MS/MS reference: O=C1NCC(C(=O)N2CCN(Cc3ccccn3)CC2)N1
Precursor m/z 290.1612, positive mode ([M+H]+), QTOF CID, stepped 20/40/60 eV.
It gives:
30-100%: 290.162 [C14H20N5O2+], 178.134 [C10H16N3+] | 5-30%: 85.040 [C3H5N2O+], 135.092 [C8H11N2+], 92.050 [C6H6N+], 261.135 [C13H17N4O2+], 99.092 [C5H11N2+] | 0-5%: 93.057 [C6H7N+]
